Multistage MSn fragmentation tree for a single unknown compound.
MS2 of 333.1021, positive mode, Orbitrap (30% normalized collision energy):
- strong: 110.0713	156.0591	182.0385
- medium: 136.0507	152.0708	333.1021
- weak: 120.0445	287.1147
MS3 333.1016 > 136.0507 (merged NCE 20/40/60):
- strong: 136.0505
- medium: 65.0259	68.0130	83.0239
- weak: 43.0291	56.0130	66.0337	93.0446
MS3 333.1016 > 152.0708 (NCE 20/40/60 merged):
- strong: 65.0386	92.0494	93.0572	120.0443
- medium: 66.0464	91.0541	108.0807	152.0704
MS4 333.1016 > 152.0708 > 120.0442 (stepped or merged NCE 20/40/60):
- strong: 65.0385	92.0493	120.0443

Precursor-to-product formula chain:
C15H17N4O3S+ -(C9H11NO2S)-> C6H6N3O+
C15H17N4O3S+ -(C7H7N3OS)-> C8H10NO2+ -(CH4O)-> C7H6NO+
Question: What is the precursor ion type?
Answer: [M+H]+
Question: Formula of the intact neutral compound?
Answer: C15H16N4O3S
Question: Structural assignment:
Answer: COC(=O)c1ccc(NC(=O)Nc2c3c(nn2C)CSC3)cc1
